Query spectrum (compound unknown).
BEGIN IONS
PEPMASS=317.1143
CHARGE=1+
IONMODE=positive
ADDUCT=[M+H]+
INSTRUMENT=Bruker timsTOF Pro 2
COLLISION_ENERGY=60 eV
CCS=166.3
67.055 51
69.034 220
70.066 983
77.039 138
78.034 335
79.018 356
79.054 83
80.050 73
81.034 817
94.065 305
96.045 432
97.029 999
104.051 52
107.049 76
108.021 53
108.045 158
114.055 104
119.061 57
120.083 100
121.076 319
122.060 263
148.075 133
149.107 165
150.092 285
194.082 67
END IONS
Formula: C16H16N2O5
Smiles: O=C(O)C1CCCN1C(=O)c1ccc(Cn2ccccc2=O)o1
